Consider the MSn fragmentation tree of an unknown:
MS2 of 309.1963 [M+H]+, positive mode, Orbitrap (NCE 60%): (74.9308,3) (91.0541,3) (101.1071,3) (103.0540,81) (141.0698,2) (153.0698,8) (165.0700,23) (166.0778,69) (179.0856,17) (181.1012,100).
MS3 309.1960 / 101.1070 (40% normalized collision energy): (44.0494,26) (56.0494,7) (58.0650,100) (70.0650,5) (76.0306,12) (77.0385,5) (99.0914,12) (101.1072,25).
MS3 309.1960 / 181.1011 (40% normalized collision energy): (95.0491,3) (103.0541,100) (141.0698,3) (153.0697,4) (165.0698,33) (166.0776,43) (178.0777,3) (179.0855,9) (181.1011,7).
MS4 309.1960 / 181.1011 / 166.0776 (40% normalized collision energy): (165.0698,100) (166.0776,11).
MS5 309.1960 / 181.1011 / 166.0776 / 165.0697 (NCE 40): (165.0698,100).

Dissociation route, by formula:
C20H25N2O+, minus C15H12O gives C5H13N2+
C20H25N2O+, minus C6H12N2O gives C14H13+, minus CH3 gives C13H10+, minus H gives C13H9+
Question: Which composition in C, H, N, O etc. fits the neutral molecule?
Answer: C20H24N2O
Question: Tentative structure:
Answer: CN1CCN(C(=O)C(C)(c2ccccc2)c2ccccc2)CC1
